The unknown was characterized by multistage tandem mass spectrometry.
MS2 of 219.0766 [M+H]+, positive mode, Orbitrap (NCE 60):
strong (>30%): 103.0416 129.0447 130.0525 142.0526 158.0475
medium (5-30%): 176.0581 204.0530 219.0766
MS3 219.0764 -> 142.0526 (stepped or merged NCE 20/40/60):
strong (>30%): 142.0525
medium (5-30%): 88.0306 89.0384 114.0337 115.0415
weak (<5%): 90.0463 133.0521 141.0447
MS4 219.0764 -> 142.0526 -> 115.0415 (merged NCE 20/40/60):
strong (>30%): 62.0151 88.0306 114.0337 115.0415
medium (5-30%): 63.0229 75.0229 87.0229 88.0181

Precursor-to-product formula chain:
C11H11N2O3+ -(C2H5O3)-> C9H6N2+ -(CHN)-> C8H5N+
FORMULA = C11H10N2O3
SMILES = c1ccc(OC)cc1-n1ccc(C(=O)O)n1
